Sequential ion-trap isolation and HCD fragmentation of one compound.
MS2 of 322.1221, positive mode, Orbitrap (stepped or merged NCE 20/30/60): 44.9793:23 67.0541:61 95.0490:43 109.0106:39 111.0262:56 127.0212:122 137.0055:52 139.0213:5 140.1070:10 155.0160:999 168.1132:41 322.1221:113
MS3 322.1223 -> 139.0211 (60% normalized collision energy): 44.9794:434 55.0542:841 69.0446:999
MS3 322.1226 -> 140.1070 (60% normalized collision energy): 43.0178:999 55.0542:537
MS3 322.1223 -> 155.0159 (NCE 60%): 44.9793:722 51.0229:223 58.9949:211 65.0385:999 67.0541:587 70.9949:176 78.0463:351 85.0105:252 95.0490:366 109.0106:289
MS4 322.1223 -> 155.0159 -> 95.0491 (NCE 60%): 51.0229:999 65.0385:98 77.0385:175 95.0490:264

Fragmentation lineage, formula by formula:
C15H20N3O3S+ -(C8H13N3O2)-> C7H7OS+
C15H20N3O3S+ -(C8H13N3O)-> C7H7O2S+ -(COS)-> C6H7O+
Question: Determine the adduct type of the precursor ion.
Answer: [M+H]+
Question: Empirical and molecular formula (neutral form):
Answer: C15H19N3O3S
Question: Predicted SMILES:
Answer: Cc1noc(C2CCCN(Cc3cc(C(=O)O)sc3C)C2)n1
